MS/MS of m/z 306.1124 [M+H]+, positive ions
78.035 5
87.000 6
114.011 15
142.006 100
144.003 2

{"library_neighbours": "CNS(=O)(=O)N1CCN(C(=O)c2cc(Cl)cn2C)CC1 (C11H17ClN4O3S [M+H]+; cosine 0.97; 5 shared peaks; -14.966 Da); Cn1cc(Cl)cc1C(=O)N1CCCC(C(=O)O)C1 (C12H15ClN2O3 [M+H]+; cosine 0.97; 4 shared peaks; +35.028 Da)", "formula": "C14H16ClN5O", "fragments": "142.006 C6H5ClNO+; 114.011 C5H5ClN+; 78.035 C5H4N+", "smiles": "Cn1cc(Cl)cc1C(=O)N1CCN(c2ncccn2)CC1", "instrument": "Bruker timsTOF Pro 2", "collision_energy": "40 eV"}
